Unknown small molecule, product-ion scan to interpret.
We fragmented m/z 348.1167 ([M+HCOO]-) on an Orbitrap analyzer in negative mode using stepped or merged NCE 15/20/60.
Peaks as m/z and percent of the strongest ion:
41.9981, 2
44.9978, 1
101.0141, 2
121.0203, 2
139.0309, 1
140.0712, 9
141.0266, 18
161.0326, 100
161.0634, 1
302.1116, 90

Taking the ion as [M+HCOO]-, the neutral mass is 348.1167 - 44.9982 = 303.1185 Da.
18 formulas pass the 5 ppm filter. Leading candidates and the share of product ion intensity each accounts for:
C10H17N5O6 +2.0 ppm, 50%
C11H13N9O2 -2.4 ppm, 91%
C13H16F3N3O2 -3.2 ppm, 100%
C8H22N3O7P -3.4 ppm, 86%
Under C13H16F3N3O2, m/z 141.0266 reads as C6H3F2N2-; under C11H13N9O2 it has no valid formula.
Top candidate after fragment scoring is C13H16F3N3O2 at -3.2 ppm with RDBE 6.
Explaining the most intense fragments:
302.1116 C13H15F3N3O2-, loss of formic acid from the adduct (CH2O2)
161.0326 C6H4F3N2-, loss of C8H13NO4
141.0266 C6H3F2N2-, loss of C8H14FNO4
140.0712 C7H10NO2-, loss of C7H7F3N2O2
Parts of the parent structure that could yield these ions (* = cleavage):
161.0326 *Nc1ccc(C(F)(F)F)nc1
140.0712 *C(=O)NC1(CO)CCCC1
Spectrum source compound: O=C(Nc1ccc(C(F)(F)F)nc1)NC1(CO)CCCC1, C13H16F3N3O2.
